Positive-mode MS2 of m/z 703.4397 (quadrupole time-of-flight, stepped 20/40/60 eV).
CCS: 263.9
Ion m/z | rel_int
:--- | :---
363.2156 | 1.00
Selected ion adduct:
[2M+Na]+
Neutral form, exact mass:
340.2263
Suggest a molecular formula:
C20H28N4O
